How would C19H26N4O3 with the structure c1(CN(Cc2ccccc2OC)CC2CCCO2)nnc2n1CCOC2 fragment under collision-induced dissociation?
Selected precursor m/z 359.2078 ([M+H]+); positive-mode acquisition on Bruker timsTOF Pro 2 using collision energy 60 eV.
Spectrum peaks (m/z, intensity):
> (91.0546; 1.00) C7H7+
> (121.0651; 0.30) C8H9O+
> (93.0704; 0.08) C7H9+
Ion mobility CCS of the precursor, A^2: 179.1
